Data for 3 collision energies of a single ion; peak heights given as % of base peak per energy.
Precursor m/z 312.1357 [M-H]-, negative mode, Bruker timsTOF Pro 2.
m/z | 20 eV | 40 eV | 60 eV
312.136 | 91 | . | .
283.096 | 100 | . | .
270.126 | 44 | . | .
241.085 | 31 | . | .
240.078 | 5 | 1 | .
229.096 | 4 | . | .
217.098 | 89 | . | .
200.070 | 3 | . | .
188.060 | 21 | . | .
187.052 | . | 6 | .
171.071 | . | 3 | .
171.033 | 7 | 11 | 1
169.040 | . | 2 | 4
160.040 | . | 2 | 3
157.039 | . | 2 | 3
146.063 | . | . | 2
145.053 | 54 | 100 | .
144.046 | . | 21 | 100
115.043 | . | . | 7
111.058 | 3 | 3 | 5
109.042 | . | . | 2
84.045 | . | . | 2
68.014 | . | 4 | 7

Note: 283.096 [C15H13N3O3-] is the top peak at low CE, replaced by 144.046 [C9H6NO-] once the energy is high.
1. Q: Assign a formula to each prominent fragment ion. 283.096 C15H13N3O3-, 270.126 C15H16N3O2-, 217.098 C12H13N2O2-, 188.060 C10H8N2O2-, 171.033 C10H5NO2-, 145.053 C9H7NO-, 144.046 C9H6NO-
2. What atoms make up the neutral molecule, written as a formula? C17H19N3O3
3. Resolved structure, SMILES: CCOc1cccc2[nH]cc(CC(=O)NCCc3ccon3)c12
